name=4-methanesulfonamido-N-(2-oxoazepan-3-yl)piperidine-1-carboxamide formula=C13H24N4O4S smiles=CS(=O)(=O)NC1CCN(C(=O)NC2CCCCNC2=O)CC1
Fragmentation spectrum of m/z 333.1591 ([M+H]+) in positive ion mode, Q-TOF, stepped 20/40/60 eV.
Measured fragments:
82.066:27 84.082:261 99.056:36 110.061:25 111.093:81 127.087:75 155.082:987 179.086:999 205.065:28 333.160:168
CCS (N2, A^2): 170.7
